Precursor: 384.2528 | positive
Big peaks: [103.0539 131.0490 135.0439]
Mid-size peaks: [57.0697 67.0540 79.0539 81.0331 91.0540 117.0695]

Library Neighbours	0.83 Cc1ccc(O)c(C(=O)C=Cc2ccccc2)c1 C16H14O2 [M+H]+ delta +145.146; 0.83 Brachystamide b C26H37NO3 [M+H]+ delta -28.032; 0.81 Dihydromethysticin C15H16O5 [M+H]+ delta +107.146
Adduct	[M+H]+
Neutral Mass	383.2460
Candidate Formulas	C19H34ClN5O (+0.9 ppm), C24H33NO3 (-1.4 ppm), C19H33F4NO2 (+2.0 ppm), C19H36F3NOS (-3.8 ppm); 18 CHNOPSFCl formulas within 5 ppm
Formula	C24H33NO3
Diagnostic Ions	91.0540 = benzyl/tropylium, 57.0697 = butyl cation
Class	Organoheterocyclic compounds / Benzodioxoles
Smiles	CC(C)CNC(=O)C=CC=CCCCCCCC=Cc1ccc2c(c1)OCO2
Name	guineensine
Instrument	Orbitrap ID-X
Collision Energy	NCE 60
